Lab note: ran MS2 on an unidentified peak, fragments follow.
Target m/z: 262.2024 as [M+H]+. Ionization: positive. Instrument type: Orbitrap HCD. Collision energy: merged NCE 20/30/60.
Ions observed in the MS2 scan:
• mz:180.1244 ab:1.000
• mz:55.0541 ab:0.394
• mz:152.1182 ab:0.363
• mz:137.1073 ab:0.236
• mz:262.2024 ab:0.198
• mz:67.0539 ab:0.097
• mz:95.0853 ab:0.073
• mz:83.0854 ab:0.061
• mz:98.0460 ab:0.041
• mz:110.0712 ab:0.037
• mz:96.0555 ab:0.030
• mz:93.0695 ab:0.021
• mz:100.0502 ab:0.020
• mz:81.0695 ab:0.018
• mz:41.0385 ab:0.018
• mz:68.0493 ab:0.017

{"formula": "C14H23N5", "groups": "aniline nitrogen; pyrrolidine", "smiles": "C1CCC(n2nnnc2N2CCC(C3CC3)C2)CC1"}
